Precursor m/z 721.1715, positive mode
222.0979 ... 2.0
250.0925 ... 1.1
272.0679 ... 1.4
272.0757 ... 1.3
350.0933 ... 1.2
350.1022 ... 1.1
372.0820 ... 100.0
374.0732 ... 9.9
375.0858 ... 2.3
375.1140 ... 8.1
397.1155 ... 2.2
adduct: [2M+Na]+
formula: C16H19N3O2S2
groups: amide, pyrrolidine, thiophene, thiazole
smiles: C(C)c1sc(C(=O)N2CCCC2C(=O)Nc2nccs2)cc1C
instrument: Bruker timsTOF Pro 2
collision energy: 20/40/60 eV combined
ccs: 256.9
